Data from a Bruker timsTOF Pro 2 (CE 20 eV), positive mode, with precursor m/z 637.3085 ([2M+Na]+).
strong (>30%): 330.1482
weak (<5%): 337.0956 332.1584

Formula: C17H22FNO3
